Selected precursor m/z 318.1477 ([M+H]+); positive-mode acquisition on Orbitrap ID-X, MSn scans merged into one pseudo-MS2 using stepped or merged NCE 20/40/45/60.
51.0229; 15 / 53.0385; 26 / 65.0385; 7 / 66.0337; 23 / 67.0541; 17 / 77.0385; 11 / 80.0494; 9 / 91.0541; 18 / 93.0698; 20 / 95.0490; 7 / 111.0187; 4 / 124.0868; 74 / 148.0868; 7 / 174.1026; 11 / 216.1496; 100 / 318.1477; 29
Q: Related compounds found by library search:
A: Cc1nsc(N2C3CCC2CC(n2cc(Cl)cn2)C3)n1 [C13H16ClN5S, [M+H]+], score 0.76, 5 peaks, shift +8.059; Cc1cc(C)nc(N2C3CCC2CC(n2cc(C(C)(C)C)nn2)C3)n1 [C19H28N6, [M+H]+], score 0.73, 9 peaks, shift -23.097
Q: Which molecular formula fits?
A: C16H20ClN5
Q: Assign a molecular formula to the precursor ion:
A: C16H21ClN5+
Q: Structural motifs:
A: piperidine, pyrrolidine, pyrazole, pyrimidine, aryl chloride
Q: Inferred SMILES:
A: Cc1ncnc(N2C3CCC2CC(n2cc(Cl)cn2)C3)c1C
